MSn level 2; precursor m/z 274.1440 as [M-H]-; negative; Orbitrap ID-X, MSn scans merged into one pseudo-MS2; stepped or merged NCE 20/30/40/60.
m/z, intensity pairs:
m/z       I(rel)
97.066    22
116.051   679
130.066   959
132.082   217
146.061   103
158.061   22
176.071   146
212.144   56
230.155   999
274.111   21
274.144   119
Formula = C16H21NO3
Smiles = CC(C)(C)CC(=O)N1CC(CC(=O)O)c2ccccc21
